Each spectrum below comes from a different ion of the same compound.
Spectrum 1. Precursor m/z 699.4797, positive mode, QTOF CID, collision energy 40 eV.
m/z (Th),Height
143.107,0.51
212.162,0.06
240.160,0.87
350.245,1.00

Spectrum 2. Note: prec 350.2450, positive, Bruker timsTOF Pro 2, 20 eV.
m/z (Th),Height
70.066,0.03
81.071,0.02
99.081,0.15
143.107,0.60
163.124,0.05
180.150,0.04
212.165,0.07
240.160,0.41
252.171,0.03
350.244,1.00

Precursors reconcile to 349.2362 from 699.4797 as [2M+H]+; 349.2377 from 350.2450 as [M+H]+.
{"formula": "C19H31N3O3", "fragments": "from the [M+H]+ precursor, 240.160 C13H22NO3+; 212.165 C12H22NO2+; 163.124 C10H15N2+; 143.107 C8H15O2+; 99.081 C6H11O+", "smiles": "Cc1nn(C)c(C)c1C1CCCN1C(=O)C(C)OCC1CCCCO1"}
